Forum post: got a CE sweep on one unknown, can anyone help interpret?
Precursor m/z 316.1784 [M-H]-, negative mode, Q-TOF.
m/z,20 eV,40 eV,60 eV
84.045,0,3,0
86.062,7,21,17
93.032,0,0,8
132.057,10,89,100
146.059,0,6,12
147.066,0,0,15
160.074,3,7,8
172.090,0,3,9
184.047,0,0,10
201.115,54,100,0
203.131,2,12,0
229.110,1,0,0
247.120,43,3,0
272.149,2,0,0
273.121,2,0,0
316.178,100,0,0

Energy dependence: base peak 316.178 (C16H22N5O2-) at low CE -> 132.057 (C7H6N3-) at high CE.
Which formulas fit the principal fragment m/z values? 203.131 C11H15N4-; 201.115 C11H13N4-; 147.066 C7H7N4-; 132.057 C7H6N3-; 86.062 C4H8NO-
MolecularFormula: C16H23N5O2
Inferred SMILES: CC(C)C(Nc1ccnc2c1cnn2C)C(=O)N1CCOCC1
